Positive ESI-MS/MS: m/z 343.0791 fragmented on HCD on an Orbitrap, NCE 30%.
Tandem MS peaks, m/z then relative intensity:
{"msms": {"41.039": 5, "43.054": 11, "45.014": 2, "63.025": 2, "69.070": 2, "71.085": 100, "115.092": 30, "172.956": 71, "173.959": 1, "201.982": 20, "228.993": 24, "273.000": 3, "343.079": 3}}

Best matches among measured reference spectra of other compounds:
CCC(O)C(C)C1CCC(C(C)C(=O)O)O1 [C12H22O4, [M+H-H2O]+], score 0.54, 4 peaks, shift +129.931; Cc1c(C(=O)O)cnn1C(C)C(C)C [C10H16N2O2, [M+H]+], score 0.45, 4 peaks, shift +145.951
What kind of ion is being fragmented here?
[M+H-H2O]+
MONOISOTOPIC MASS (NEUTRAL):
360.0815
From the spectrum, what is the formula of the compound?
C14H19BCl2N2O4
What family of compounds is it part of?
Benzenoids > Benzene and substituted derivatives > Benzoic acids and derivatives
Known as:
Ixazomib
Identify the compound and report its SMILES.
CC(C)CC(NC(=O)CNC(=O)c1cc(Cl)ccc1Cl)B(O)O
